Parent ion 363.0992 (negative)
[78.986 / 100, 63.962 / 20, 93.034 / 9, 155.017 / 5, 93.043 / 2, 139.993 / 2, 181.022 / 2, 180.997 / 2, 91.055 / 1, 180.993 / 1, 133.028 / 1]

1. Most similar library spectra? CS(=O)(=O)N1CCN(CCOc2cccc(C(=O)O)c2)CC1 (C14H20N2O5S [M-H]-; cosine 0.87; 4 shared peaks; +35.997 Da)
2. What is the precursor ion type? [M-H]-
3. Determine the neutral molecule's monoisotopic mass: 364.1068
4. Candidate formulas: C15H19F3N2O3S (-1.0 ppm), C12H26ClO8P (+3.0 ppm), C13H18F6N2OS (+5.7 ppm), C16H26FO2PS2 (-8.5 ppm); 132 CHNOPSFCl formulas within 10 ppm
5. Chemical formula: C15H19F3N2O3S
6. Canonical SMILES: C1CN(CC(F)(F)F)CCC1NC(=O)c1ccccc1S(C)(=O)=O
7. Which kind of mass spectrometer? Bruker timsTOF Pro 2
8. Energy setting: 60 eV
9. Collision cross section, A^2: 188.7
